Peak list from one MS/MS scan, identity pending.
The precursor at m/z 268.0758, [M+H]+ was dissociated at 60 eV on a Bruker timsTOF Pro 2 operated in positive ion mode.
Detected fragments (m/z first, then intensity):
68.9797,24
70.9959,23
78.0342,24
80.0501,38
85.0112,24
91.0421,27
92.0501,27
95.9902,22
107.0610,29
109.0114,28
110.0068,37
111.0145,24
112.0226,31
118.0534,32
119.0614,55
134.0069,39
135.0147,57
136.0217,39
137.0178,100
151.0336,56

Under [M+H]+, neutral M equals 268.0758 - 1.0073 = 267.0685 Da.
Mass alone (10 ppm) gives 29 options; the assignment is C11H13N3O3S, error +2.9 ppm, RDBE 7.
Proposed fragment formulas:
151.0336 C7H7N2S+, loss of C4H7NO3
137.0178 C6H5N2S+, loss of C5H9NO3
136.0217 C7H6NS+, loss of C4H8N2O3
135.0147 C7H5NS+, loss of C4H9N2O3
134.0069 C7H4NS+, loss of C4H10N2O3
Parts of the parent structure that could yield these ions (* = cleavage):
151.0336 *c1cc2c(C)nn(C)c2s1
The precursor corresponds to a C11H13N3O3S species with structure c12cc(C(=O)NC(C)C(=O)O)sc1n(C)nc2C.
